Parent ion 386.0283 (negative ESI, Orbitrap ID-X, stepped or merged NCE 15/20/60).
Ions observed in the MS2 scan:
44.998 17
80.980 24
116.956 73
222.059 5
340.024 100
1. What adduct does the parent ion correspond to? [M+HCOO]-
2. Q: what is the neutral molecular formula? C15H16ClNO2S2
3. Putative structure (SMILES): c1cc(C2(CNC(=O)c3ccc(Cl)s3)CCOCC2)cs1
